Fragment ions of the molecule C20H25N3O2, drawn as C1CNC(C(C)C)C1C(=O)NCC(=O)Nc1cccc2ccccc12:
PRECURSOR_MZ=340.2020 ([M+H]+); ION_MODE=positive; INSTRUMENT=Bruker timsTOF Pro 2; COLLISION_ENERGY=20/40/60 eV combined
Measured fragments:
data:
  69.034: 4
  72.081: 4
  86.061: 21
  98.060: 67
  126.055: 4
  140.107: 100
  144.081: 8
  156.081: 5
  197.129: 23
  255.150: 6
  269.129: 48
  340.203: 81
CCS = 190.3
